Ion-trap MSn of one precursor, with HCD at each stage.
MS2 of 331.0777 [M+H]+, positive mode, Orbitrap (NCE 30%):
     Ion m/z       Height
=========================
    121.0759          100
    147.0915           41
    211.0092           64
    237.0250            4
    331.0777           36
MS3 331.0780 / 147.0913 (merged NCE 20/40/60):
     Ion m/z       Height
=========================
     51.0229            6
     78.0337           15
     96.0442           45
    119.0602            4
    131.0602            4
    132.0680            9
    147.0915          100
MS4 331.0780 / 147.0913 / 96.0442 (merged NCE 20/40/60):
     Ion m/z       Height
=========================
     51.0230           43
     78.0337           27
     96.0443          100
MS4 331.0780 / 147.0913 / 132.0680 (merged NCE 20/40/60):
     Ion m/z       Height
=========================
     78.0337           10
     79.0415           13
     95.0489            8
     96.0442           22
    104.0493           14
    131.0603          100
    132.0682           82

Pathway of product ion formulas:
C16H16ClN4S+, minus C7H5ClN2S gives C9H11N2+, minus CH3 gives C8H8N2+
{"formula": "C16H15ClN4S", "smiles": "Clc1cccc2sc(N3CCN(c4ccccn4)CC3)nc12", "name": "4-chloro-2-[4-(pyridin-2-yl)piperazin-1-yl]-1,3-benzothiazole"}
